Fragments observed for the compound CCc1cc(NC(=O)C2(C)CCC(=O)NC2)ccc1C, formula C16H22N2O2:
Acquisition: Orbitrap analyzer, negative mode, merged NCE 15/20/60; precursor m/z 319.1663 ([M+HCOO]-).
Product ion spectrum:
273.161; 100% C16H21N2O2-
70.030; 17% C3H4NO-
41.998; 13% CNO-
84.045; 11% C4H6NO-
44.998; 9%
126.056; 9% C6H8NO2-
202.124; 7% C13H16NO-
134.098; 3% C9H12N-
